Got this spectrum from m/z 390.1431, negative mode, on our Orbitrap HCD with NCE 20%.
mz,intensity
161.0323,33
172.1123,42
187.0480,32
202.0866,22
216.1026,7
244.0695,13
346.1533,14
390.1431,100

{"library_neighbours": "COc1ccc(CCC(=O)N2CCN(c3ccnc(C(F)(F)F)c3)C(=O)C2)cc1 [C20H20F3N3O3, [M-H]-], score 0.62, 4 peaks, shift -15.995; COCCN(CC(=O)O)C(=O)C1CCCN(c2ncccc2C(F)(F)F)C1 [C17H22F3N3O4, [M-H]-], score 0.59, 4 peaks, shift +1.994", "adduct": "[M-H]-", "neutral_mass": "391.1508", "formula": "C20H20F3N3O2", "fragments": "346.1533 C19H19F3N3-, 202.0866 C12H12NO2-, 187.0480 C8H6F3N2-, 172.1123 C12H14N-, 161.0323 C6H4F3N2-", "rdbe": "11", "smiles": "C(=O)(C(CC)c1ccccc1)N1CCN(c2ccnc(C(F)(F)F)c2)C(=O)C1"}
